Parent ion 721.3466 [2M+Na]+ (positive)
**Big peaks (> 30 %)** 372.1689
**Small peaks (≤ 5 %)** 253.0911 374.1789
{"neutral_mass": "349.1790", "formula": "C21H23N3O2", "fragments": "372.1689 C21H23N3NaO2+", "instrument": "Bruker timsTOF Pro 2", "collision_energy": "40 eV", "ccs": "264.5"}
